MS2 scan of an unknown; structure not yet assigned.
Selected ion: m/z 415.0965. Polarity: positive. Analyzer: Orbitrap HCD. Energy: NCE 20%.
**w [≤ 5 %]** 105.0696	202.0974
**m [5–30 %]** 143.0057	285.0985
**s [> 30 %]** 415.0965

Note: [M+H]+ assumed; M = 415.0965 - 1.0073 = 414.0892 Da.
Formula: C20H16ClFN4O3, -0.7 ppm, RDBE 14 (one of 128 candidates at 5 ppm).
Here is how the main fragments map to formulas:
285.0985 C14H13N4O3+, loss of C6H4ClF
143.0057 C7H5ClF+, loss of C13H12N4O3
Bond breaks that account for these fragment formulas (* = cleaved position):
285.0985 *Cn1nc2c(=O)n(-c3ccc(OCC)cc3)ccn2c1=O
143.0057 *Cc1c(F)cccc1Cl
Conclusion: 2-[(2-chloro-6-fluorophenyl)methyl]-7-(4-ethoxyphenyl)-2H,3H,7H,8H-[1,2,4]triazolo[4,3-a]pyrazine-3,8-dione, C20H16ClFN4O3, CCOc1ccc(-n2ccn3c(=O)n(Cc4c(F)cccc4Cl)nc3c2=O)cc1.
Positional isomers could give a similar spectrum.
